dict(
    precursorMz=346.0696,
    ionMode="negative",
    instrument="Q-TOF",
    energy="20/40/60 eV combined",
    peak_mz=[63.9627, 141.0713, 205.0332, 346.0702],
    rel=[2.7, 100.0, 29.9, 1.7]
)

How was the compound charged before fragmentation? [M-H]-
Enter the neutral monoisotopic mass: 347.0762
Neutral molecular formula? C16H17N3O2S2
Which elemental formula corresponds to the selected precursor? C16H16N3O2S2-
Library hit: 5-[(naphthalen-1-yl)methanesulfonyl]-N-propyl-1,3,4-thiadiazol-2-amine
Structure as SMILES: c1cccc2c(CS(=O)(=O)c3nnc(NCCC)s3)cccc12
